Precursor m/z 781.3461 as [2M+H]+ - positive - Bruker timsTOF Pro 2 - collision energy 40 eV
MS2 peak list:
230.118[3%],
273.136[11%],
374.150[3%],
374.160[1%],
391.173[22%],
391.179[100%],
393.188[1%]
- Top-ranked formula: C22H22N4O3
- In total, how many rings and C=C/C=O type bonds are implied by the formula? 14
- Which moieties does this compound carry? amide; benzene ring; piperidine
- Translate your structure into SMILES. NC(=O)c1ccc(-c2noc(C3CCCN(C(=O)Cc4ccccc4)C3)n2)cc1
